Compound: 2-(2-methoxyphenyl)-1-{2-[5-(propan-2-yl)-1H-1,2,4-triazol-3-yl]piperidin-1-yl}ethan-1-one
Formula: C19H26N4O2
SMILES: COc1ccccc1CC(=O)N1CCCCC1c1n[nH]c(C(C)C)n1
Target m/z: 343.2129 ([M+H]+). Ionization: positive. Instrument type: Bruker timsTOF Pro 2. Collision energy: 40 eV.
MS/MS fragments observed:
84.081(44) = C5H10N+|91.055(21) = C7H7+|93.070(3) = C7H9+|
97.064(3) = C6H9O+|112.088(100) = C5H10N3+|121.066(38) = C8H9O+|
178.135(23) = C10H16N3+|195.161(34) = C10H19N4+
CCS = 181.9
